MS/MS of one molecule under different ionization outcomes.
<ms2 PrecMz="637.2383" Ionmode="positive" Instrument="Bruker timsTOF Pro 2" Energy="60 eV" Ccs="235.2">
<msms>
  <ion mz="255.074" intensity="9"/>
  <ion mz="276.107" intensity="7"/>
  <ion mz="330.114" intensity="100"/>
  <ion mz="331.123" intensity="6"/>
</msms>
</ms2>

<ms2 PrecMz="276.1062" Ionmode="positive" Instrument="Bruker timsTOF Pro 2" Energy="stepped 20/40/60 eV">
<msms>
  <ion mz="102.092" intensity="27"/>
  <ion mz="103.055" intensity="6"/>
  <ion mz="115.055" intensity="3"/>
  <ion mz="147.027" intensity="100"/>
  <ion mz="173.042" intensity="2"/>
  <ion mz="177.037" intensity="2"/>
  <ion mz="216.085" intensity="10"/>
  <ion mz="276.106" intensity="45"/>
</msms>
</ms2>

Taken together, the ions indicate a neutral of 307.1245 from 637.2383 as [2M+Na]+; 307.1251 from 276.1062 as [M+H-CH3OH]+.
1. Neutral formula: C16H21NO3S
2. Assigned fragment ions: from the [M+H-CH3OH]+ precursor, 216.085 C13H14NS+, 147.027 C9H7S+, 102.092 C5H12NO+
3. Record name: 2-(1-benzothiophen-3-yl)-N-(2,2-dimethoxyethyl)-N-ethylacetamide
4. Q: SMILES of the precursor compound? CCN(CC(OC)OC)C(=O)Cc1csc2ccccc12
